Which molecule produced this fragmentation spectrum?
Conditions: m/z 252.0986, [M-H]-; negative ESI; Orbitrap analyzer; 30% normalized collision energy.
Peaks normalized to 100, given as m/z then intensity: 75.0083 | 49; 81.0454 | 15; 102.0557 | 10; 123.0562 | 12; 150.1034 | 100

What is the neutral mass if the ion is [M-H]-? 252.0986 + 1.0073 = 253.1059 Da.
Only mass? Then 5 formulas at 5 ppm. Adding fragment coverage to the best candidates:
C9H17F2N3OS -0.6 ppm, 68%
C11H15N3O4 -1.5 ppm, 100%
C12H16FN3S +3.9 ppm, 62%
The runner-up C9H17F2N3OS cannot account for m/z 75.0083, which C11H15N3O4 explains as C2H3O3-.
Selected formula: C11H15N3O4 (error -1.5 ppm, RDBE 6).
How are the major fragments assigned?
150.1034 C8H12N3-, loss of C3H2O4
123.0562 C6H7N2O-, loss of C5H7NO3
102.0557 C4H8NO2-, loss of C7H6N2O2
81.0454 C4H5N2-, loss of C7H9NO4
75.0083 C2H3O3-, loss of C9H11N3O
Putative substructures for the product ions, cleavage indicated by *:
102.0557 *OCC(=O)N(*)CC
81.0454 *c1ccnn1C
75.0083 *OC(*)C(=O)O
Identified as CCN1C(=O)COC(C(=O)O)C1c1ccnn1C (molecular formula C11H15N3O4).
